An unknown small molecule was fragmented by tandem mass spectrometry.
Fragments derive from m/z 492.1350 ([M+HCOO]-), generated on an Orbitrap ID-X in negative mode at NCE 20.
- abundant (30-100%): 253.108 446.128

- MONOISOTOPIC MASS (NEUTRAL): 447.1365
- Looking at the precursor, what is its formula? C24H22N5O5S-
- Determine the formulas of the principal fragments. 446.128 C23H20N5O3S-
- Composition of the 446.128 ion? C23H20N5O3S-
- Identify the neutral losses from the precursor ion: CH2O2 (formic acid from the adduct) to 446.128
- Neutral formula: C23H21N5O3S
- Double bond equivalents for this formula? 16
- Which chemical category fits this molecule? Organoheterocyclic compounds > Diazinanes > Piperazines
- What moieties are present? benzene ring; piperazine; furan; pyrimidine
- Annotated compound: Amuvatinib
- Which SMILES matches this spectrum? S=C(NCc1ccc2c(c1)OCO2)N1CCN(c2ncnc3c2oc2ccccc23)CC1
